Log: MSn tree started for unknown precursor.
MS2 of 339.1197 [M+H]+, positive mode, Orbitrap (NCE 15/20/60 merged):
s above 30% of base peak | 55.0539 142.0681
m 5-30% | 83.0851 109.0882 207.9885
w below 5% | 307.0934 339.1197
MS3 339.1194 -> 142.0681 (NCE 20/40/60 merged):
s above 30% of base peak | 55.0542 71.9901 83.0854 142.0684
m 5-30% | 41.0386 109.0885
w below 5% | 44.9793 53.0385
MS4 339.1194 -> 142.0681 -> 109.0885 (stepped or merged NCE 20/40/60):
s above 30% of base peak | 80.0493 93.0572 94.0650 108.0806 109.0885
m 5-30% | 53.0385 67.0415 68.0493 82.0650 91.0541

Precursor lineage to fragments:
C16H23N2O2S2+ -(C9H11NO2S)-> C7H12NS+ -(HS)-> C7H11N+
So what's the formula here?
C16H22N2O2S2
Proposed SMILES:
C1CCc2sc(NC(=S)N3CCCC(C)C3)c(C(=O)OC)c21
